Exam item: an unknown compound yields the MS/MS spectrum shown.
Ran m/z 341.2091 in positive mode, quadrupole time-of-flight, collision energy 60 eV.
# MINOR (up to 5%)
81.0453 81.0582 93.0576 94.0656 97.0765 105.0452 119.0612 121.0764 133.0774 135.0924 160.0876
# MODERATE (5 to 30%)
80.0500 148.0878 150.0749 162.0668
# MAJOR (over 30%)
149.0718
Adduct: [M+H]+
Formula: C18H24N6O
Groups: amide, tertiary amine, aniline nitrogen, pyridine, piperazine, pyrazole
Smiles: CN1CCN(c2ccc(NC(=O)c3cc(C4CC4)n(C)n3)nc2)CC1
